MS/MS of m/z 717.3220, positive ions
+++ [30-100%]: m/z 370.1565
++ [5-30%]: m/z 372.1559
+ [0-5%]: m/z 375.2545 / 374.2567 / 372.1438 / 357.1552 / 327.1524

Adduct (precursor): [2M+Na]+. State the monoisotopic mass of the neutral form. 347.1667. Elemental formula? C18H25N3O2S. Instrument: Bruker timsTOF Pro 2. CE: 40 eV. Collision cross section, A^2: 267.7.
